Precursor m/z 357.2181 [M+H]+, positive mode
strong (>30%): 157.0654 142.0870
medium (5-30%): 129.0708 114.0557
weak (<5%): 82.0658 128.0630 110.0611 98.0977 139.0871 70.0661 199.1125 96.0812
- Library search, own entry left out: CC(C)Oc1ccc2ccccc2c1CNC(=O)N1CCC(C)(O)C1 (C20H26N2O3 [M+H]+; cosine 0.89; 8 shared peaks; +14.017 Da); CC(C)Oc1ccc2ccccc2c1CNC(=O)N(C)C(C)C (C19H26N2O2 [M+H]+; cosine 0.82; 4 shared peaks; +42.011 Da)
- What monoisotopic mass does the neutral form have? 356.2100
- Candidate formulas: C16H31F3N2OS (-0.3 ppm), C21H28N2O3 (+2.3 ppm), C11H29FN8O2S (-2.8 ppm), C17H32F3O2P (+4.6 ppm), C15H33ClN2O5 (+8.5 ppm); 42 CHNOPSFCl formulas within 10 ppm
- Predicted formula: C21H28N2O3
- Annotate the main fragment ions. 157.0654 C11H9O+; 142.0870 C7H12NO2+; 129.0708 C10H9+; 128.0630 C10H8+; 114.0557 C5H8NO2+; 82.0658 C5H8N+
- Proposed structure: COC1CCN(C(=O)NCc2c(OC(C)C)ccc3ccccc23)CC1
- Instrument: Bruker timsTOF Pro 2
- CE: 40 eV
- Collision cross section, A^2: 188.6
